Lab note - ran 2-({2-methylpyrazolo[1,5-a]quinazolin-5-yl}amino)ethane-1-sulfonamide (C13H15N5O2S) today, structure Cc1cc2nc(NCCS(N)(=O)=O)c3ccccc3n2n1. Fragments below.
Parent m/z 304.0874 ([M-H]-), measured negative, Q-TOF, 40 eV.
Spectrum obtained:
[61.970, 15] NOS-
[63.963, 11] O2S-
[78.974, 42] HNO2S-
[79.981, 100] H2NO2S-
[93.997, 45] CH4NO2S-
[105.997, 3] C2H4NO2S-
[117.044, 2]
[197.083, 14] C11H9N4-
